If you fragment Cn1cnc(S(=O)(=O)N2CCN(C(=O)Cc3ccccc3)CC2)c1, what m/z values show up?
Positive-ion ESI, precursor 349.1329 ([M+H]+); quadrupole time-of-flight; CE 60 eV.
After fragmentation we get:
over 30%: m/z 91.0545 [C7H7+] 83.0604 [C4H7N2+]
5 to 30%: m/z 85.0763 [C4H9N2+] 82.0526 [C4H6N2+]
up to 5%: m/z 81.0447 [C4H5N2+] 65.0386 147.0225 [C4H7N2O2S+] 231.0916
Collision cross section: 167.9
